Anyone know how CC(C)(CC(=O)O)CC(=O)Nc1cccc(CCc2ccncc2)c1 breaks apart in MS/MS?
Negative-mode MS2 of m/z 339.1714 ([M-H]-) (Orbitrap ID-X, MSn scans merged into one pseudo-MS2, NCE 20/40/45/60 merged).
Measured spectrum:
41.0031=0.069 C2HO-|41.9984=0.026 CNO-|78.0349=0.037 C5H4N-|92.0504=0.035 C6H6N-|97.0657=0.117 C6H9O-|105.0584=0.286 C7H7N-|118.0662=0.098 C8H8N-|132.0454=0.100 C8H6NO-|141.0552=0.025 C7H9O3-|195.0925=0.026 C13H11N2-|197.1081=0.548 C13H13N2-|203.1313=0.337 C13H17NO-|295.1814=1.000 C19H23N2O-|339.1703=0.820 C20H23N2O3-
